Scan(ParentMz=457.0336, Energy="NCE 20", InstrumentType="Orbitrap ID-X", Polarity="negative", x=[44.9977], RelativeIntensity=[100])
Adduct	[M+HCOO]-
Formula	C19H17BrN4S
Groups	secondary amine; benzene ring; thiazole; aryl bromide
Smiles	Brc1ccc(-c2nnc3sc(CNCCc4ccccc4)cn23)cc1
